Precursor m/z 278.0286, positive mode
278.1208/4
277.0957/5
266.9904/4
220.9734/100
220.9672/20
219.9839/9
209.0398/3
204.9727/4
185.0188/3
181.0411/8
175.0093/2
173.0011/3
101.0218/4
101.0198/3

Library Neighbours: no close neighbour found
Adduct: [M+H]+
Formula: C10H9F2NO4S
Fragments: 220.9734 C7H3F2O4S+
Rdbe: 6
Smiles: O=C(O)c1c(F)ccc(S(=O)(=O)NC2CC2)c1F
Instrument: Bruker timsTOF Pro 2
Collision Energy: 20 eV
Ccs: 154.0
